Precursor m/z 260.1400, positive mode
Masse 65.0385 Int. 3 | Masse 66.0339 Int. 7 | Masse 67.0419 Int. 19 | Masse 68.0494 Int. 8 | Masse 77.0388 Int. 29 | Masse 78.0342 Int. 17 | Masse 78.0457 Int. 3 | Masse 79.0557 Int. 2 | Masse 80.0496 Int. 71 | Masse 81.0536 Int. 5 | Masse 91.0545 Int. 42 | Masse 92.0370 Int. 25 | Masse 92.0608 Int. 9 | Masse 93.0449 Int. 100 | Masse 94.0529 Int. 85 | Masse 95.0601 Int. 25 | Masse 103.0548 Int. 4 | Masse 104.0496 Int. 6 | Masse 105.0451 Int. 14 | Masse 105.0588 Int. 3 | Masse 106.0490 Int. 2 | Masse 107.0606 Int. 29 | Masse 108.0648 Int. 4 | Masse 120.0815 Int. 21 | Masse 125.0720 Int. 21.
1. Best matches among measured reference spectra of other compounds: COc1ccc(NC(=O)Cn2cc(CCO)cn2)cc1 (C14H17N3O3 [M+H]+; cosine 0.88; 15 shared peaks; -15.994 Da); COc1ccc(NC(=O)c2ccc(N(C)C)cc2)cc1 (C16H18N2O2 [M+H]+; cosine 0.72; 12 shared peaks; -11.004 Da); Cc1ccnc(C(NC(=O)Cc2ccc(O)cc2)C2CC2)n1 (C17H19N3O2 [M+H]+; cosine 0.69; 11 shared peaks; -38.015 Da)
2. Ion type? [M+H]+
3. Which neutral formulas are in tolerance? C11H18FN3O3 (-1.9 ppm), C14H17N3O2 (+2.5 ppm), C11H21ClF3N (+4.9 ppm), C8H19F2N3O4 (-6.3 ppm), C9H17F4N3O (+7.5 ppm); 12 CHNOPSFCl formulas within 10 ppm
4. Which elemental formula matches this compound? C14H17N3O2
5. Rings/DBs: 8
6. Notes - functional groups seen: amide, alcohol, benzene ring, pyrazole
7. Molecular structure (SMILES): Cc1cccc(NC(=O)Cn2cc(CCO)cn2)c1
8. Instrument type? Bruker timsTOF Pro 2
9. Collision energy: 60 eV
10. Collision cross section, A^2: 164.3
